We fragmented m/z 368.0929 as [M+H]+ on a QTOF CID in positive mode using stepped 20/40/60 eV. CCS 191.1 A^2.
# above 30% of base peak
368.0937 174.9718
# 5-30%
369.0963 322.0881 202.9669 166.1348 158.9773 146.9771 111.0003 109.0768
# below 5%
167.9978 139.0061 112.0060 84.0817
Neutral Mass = 367.0854
Precursor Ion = C17H20Cl2N3O2+
Fragments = 202.9669 C8H5Cl2O2+, 174.9718 C7H5Cl2O+, 166.1348 C9H16N3+, 146.9771 C6H5Cl2+, 111.0003 C6H4Cl+
Diagnostic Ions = 84.0817 = tetrahydropyridinium (piperidine type)
Formula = C17H19Cl2N3O2
Rdbe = 9
Groups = carboxylic acid; tertiary amine; benzene ring; piperidine; pyrazole; aryl chloride
Smiles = Cn1nccc1C1CCN(C(C(=O)O)c2ccc(Cl)c(Cl)c2)CC1
Name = 2-(3,4-dichlorophenyl)-2-[4-(1-methyl-1H-pyrazol-5-yl)piperidin-1-yl]acetic acid
